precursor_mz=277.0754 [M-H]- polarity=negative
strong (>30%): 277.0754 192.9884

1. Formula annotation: C12H14N4O2S
2. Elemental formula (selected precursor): C12H13N4O2S-
3. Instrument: Orbitrap ID-X
4. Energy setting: NCE 20/45/60 merged
